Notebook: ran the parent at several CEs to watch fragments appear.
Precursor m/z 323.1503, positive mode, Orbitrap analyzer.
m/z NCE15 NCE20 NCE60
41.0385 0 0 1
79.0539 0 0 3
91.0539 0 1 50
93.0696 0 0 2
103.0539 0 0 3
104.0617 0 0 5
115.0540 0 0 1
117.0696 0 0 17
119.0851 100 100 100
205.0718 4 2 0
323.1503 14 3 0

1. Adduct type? [M+H]+
2. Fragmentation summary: 119.0851 C9H11+; 117.0696 C9H9+; 91.0539 C7H7+
3. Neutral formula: C18H18N4O2
4. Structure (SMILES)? CCc1ccc(CNC(=O)Cc2nnc(-c3ccccn3)o2)cc1
5. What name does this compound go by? N-[(4-ETHYLPHENYL)METHYL]-2-[5-(PYRIDIN-2-YL)-1,3,4-OXADIAZOL-2-YL]ACETAMIDE
